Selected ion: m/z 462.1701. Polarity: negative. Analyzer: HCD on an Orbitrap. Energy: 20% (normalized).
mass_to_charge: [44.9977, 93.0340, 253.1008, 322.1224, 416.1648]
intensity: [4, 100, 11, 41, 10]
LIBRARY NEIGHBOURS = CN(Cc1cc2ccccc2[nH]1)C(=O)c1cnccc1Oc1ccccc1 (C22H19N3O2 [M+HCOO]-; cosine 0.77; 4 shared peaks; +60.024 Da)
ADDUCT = [M+HCOO]-
CANDIDATE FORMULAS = C24H23F4NO (+0.8 ppm), C21H27N3O4S (-0.8 ppm), C18H34ClF2NOS2 (-4.7 ppm); 68 CHNOPSFCl formulas within 5 ppm
FORMULA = C21H27N3O4S
RDBE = 10
GROUPS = sulfonamide, urea, benzene ring
SMILES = C1CN(S(=O)(=O)CCC)Cc2cc(NC(=O)NCCOc3ccccc3)ccc21
